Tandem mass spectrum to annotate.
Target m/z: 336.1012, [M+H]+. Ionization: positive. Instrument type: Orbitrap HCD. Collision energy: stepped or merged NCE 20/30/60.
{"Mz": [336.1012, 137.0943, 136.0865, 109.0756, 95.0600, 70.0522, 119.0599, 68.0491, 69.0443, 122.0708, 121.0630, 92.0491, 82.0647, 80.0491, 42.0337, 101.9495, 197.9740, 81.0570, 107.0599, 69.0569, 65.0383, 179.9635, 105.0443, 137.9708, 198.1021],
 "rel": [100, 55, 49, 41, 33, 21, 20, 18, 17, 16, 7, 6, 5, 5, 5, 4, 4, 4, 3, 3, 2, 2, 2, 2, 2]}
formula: C15H17N3O4S
smiles: c1cc(CC(=O)O)ccc1S(=O)(=O)Nc1cn(C)nc1C1CC1
